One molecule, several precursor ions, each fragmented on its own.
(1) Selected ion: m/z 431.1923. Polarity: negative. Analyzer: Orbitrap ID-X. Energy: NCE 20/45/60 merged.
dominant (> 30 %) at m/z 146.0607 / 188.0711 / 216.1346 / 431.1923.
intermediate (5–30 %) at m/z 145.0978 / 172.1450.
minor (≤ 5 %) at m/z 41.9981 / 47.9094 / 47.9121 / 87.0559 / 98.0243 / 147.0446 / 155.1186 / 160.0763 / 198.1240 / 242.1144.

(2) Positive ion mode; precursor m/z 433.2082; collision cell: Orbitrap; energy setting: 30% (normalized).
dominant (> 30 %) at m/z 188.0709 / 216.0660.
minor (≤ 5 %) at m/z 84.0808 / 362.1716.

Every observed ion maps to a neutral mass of 432.1996 from 431.1923 as [M-H]-, 432.2009 from 433.2082 as [M+H]+.
Top-ranked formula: C21H28N4O6. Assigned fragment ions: from the [M+H]+ precursor, 362.1716 C18H24N3O5+; 216.0660 C12H10NO3+; 188.0709 C11H10NO2+. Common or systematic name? D-Ala-Lys-AMCA. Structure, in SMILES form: Cc1c(CC(=O)NCCCCC(NC(=O)C(C)N)C(=O)O)c(=O)oc2cc(N)ccc12.
